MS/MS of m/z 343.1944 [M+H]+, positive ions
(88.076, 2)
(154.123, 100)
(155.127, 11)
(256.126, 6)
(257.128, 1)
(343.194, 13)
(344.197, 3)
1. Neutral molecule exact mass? 342.1867
2. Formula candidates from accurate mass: C16H24F2N4O2 (+1.1 ppm), C21H27ClN2 (+2.5 ppm), C17H33Cl2FO (-6.2 ppm); 41 CHNOPSFCl formulas within 10 ppm
3. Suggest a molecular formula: C16H24F2N4O2
4. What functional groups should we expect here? amide; tertiary amine; morpholine; pyrazole
5. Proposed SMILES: O=C(CC1(N2CCOCC2)CCCC1)Nc1ccn(CC(F)F)n1
6. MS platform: Bruker timsTOF Pro 2
7. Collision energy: 20 eV
8. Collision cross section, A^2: 175.1
